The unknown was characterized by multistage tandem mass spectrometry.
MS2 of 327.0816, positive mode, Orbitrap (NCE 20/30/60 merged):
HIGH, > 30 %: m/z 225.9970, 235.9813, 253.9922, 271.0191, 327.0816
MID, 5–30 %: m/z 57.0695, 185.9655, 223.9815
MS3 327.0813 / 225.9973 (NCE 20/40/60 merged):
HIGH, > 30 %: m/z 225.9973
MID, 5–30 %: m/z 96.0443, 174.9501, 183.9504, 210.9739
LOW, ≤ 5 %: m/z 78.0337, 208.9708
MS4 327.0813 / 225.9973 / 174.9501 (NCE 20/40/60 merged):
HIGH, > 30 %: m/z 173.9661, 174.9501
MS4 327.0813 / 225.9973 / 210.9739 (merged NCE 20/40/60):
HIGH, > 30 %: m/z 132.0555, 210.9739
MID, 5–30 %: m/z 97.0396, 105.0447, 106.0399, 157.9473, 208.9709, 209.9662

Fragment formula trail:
C13H20BrN4O+, minus C5H11NO gives C8H9BrN3+, minus CH3 gives C7H6BrN3+
Ion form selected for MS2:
[M+H]+
Give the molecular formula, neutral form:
C13H19BrN4O
Proposed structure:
CC(C)(C)NC(=O)C1CCN(c2ncc(Br)cn2)C1
Proposed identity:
1-(5-bromopyrimidin-2-yl)-N-tert-butylpyrrolidine-3-carboxamide
